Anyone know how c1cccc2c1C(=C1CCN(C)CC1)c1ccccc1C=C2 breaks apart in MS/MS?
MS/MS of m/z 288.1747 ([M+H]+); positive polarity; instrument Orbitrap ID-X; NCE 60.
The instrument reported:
Mid, 5 to 30%: [67.0538 [C5H7+], 70.0647 [C4H8N+], 202.0772 [C16H10+]]
High, over 30%: [58.0648 [C3H8N+], 82.0647 [C5H8N+], 96.0803 [C6H10N+], 191.0850 [C15H11+], 215.0851 [C17H11+]]
